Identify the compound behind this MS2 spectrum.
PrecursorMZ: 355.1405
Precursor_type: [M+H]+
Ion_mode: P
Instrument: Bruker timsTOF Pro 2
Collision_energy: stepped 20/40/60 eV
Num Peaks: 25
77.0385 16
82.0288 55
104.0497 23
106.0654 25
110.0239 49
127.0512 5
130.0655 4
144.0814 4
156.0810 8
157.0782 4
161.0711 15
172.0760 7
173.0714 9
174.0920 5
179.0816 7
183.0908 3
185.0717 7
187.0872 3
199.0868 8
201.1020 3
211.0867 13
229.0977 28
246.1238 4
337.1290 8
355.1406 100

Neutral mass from [M+H]+: 355.1405 - 1.0073 = 354.1332 Da.
Candidates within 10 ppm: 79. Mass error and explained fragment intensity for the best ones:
C11H18N10O2S -0.8 ppm, 100%
C18H18N4O4 +1.2 ppm, 100%
C15H19FN4O5 -2.0 ppm, 96%
C16H23N2O5P -3.5 ppm, 96%
C12H19N8O3P +4.1 ppm, 100%
Tied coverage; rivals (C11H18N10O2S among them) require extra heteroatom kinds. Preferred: C18H18N4O4, +1.2 ppm, RDBE 12.
Interpretation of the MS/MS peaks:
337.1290 C18H17N4O3+, loss of water (H2O)
229.0977 C13H13N2O2+, loss of C5H6N2O2
211.0867 C13H11N2O+, loss of C5H8N2O3
199.0868 C12H11N2O+, loss of C6H8N2O3
173.0714 C10H9N2O+, loss of C8H10N2O3
161.0711 C9H9N2O+, loss of C9H10N2O3
110.0239 C5H4NO2+, loss of C13H15N3O2
82.0288 C4H4NO+, loss of C14H15N3O3
77.0385 C6H5+, loss of C12H14N4O4; phenyl
Substructures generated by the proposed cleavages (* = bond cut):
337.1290 *CC(NC(=O)c1conc1C)C(C*)Oc1cnn(-c2ccccc2)c1
229.0977 *C1COCC1Oc1cnn(-c2ccccc2)c1
173.0714 *C(*)Oc1cnn(-c2ccccc2)c1
161.0711 *Oc1cnn(-c2ccccc2)c1
Assigned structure Cc1nocc1C(=O)NC1COCC1Oc1cnn(-c2ccccc2)c1; molecular formula C18H18N4O4.
